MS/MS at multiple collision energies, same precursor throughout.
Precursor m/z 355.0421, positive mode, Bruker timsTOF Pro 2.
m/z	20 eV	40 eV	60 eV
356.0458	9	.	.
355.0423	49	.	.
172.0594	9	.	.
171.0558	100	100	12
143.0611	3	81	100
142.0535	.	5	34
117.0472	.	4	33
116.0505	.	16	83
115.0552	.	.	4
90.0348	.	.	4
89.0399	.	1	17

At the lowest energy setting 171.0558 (C10H7N2O+) is the base peak; at the highest, 143.0611 (C9H7N2+) is.
ADDUCT: [M+H]+
FORMULA: C17H11ClN4OS
SMILES: O=C(Nc1nc2ccc(Cl)cc2s1)c1cccc(-n2cccn2)c1
